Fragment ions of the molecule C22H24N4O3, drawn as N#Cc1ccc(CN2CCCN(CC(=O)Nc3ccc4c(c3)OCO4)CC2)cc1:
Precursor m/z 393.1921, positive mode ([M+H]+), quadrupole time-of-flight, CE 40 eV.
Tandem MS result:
[70.0655]=0.10 C4H8N+
[82.0655]=0.10 C5H8N+
[84.0809]=0.28 C5H10N+
[96.0814]=0.08 C6H10N+
[98.0971]=0.10 C6H12N+
[116.0504]=0.44 C8H6N+
[145.0767]=0.08 C9H9N2+
[150.0556]=0.20 C8H8NO2+
[159.0923]=0.32 C10H11N2+
[171.0923]=0.15 C11H11N2+
[173.1080]=0.18 C11H13N2+
[183.0924]=0.15 C12H11N2+
[185.1076]=0.26 C12H13N2+
[197.1082]=0.14 C13H13N2+
[200.1186]=0.09 C12H14N3+
[228.1501]=1.00 C14H18N3+
CCS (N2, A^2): 194.4
